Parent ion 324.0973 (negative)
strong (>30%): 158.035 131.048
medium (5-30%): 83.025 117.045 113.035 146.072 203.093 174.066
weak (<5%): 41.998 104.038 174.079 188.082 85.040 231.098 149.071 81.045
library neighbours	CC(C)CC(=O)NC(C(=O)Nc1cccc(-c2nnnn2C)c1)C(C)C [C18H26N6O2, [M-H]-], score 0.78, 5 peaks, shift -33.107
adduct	[M+Cl]-
neutral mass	289.1287
formula	C12H15N7O2
precursor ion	C12H15ClN7O2-
fragments	117.045 C7H5N2-; 113.035 C4H5N2O2-; 83.025 C3H3N2O-; 41.998 CNO-
smiles	Cn1nnnc1-c1cccc(NC(=O)CNC(=O)CN)c1
instrument	Orbitrap ID-X
collision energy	NCE 60%
